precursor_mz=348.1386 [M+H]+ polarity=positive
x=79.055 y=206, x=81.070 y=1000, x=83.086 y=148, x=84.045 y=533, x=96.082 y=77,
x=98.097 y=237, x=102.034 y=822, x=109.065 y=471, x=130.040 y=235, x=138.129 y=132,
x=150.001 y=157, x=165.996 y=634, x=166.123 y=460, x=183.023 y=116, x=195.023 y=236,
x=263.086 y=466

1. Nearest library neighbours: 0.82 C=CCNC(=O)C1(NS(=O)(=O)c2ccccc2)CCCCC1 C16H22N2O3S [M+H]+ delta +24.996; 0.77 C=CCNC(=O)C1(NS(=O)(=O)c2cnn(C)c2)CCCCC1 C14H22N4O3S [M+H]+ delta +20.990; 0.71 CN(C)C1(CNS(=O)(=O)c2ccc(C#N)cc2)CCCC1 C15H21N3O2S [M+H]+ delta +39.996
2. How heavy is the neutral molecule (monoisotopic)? 347.1304
3. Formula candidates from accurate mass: C10H27ClN5O2PS (+0.5 ppm), C11H20F3N3O6 (+2.6 ppm), C17H21N3O3S (+2.8 ppm); 72 CHNOPSFCl formulas within 10 ppm
4. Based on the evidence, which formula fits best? C17H21N3O3S
5. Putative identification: 1-(4-cyanobenzenesulfonamido)-N-(prop-2-en-1-yl)cyclohexane-1-carboxamide
6. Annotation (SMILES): C=CCNC(=O)C1(NS(=O)(=O)c2ccc(C#N)cc2)CCCCC1
7. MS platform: Bruker timsTOF Pro 2
8. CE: 40 eV
9. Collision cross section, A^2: 183.1
